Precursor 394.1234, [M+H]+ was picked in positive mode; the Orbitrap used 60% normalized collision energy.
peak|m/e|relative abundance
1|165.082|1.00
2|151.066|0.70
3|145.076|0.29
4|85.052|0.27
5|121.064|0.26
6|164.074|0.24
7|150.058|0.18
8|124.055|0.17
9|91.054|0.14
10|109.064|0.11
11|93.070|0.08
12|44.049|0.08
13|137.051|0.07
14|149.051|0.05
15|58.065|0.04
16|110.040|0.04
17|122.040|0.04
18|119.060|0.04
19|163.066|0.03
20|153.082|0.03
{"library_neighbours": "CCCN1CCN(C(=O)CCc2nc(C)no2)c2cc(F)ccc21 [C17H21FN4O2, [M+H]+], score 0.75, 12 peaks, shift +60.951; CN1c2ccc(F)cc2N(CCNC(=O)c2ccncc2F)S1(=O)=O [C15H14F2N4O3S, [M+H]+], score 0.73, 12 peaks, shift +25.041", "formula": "C18H20FN3O4S", "smiles": "Cc1cccc(OCC(=O)NCCN2c3cc(F)ccc3N(C)S2(=O)=O)c1"}
